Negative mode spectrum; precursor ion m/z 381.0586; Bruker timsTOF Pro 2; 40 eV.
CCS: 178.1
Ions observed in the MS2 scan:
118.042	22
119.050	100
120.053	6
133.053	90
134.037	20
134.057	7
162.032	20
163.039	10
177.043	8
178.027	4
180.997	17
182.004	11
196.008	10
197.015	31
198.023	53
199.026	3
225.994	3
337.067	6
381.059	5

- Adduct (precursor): [M-H]-
- Elemental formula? C16H18N2O5S2
- Can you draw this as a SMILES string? CCC(C)(NS(=O)(=O)c1ccc2c(c1)CC(C(=O)O)O2)c1nccs1
